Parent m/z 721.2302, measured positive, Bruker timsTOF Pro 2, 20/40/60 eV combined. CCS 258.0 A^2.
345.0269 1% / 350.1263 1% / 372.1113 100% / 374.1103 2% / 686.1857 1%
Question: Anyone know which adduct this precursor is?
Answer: [2M+Na]+
Question: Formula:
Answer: C15H19N5O3S
Question: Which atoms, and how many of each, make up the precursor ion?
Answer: C30H38N10NaO6S2+
Question: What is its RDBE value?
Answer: 9
